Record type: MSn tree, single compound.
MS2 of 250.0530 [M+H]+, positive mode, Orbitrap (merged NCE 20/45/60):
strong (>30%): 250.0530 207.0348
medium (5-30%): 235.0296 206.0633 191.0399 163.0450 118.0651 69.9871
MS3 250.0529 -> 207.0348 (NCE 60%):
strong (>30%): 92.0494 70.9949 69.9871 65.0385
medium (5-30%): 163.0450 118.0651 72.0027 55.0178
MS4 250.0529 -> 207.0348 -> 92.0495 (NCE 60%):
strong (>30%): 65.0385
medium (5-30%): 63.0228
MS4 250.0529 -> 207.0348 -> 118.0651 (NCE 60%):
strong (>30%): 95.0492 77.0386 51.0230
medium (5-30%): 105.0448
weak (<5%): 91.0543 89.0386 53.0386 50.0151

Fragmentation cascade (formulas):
C12H12NO3S+ -(C2H3O)-> C10H9NO2S+
1. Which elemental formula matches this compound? C12H11NO3S
2. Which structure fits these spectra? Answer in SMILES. C(=O)(O)c1sc(-c2cccc(OC)c2)nc1C
